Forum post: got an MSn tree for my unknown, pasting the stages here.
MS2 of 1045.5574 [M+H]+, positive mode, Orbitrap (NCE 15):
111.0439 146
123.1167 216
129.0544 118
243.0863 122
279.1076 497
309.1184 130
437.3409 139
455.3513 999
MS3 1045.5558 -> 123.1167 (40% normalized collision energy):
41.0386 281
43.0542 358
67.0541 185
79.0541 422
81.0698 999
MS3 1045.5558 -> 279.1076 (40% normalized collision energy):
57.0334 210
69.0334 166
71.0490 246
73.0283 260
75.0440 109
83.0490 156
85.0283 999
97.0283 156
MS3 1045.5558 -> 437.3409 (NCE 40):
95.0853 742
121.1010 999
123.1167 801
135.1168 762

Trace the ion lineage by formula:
C52H85O21+ -(C41H66O13)-> C11H19O8+
C52H85O21+ -(C22H40O19)-> C30H45O2+
MolecularFormula: C52H84O21. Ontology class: Lipids and lipid-like molecules / Prenol lipids. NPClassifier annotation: Terpenoids; Triterpenoids. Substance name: Jujuboside B. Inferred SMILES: CC(C)=CC1CC(C)(O)C2C3CCC4C5(C)CCC(OC6OCC(O)C(OC7OC(CO)C(O)C(O)C7OC7OCC(O)C(O)C7O)C6OC6OC(C)C(O)C(O)C6O)C(C)(C)C5CCC4(C)C34COC2(C4)O1. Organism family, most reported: Rhamnaceae.
